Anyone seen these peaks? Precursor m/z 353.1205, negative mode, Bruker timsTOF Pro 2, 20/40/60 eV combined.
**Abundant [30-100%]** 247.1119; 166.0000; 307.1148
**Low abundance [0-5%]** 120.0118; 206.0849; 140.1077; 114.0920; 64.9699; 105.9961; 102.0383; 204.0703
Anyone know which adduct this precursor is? [M+HCOO]-
Formula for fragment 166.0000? C4H8NO2S2-
What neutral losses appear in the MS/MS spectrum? CH2O2 (formic acid from the adduct) to 307.1148
Provide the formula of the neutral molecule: C12H24N2O3S2
RDB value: 2
What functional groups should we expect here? amide, sulfonamide, thioether
Which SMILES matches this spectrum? CCC(CC)C(=O)NCCS(=O)(=O)N1CCSCC1
Any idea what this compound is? 2-ethyl-N-[2-(thiomorpholine-4-sulfonyl)ethyl]butanamide
